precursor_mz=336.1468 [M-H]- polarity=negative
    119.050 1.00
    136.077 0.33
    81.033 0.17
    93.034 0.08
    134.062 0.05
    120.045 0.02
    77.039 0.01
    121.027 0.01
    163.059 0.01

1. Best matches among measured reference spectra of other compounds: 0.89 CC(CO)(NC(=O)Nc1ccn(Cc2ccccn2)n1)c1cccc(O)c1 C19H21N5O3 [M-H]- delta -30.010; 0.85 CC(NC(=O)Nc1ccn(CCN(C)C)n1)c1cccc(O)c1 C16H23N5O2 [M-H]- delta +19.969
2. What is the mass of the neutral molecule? 337.1539
3. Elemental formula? C18H19N5O2
4. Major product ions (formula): 136.077 C8H10NO-, 119.050 C8H7O-, 93.034 C6H5O-
5. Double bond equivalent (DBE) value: 12
6. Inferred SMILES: CC(NC(=O)Nc1cnn(Cc2ccccn2)c1)c1cccc(O)c1
7. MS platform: Bruker timsTOF Pro 2
8. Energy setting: 40 eV
9. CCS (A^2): 178.8
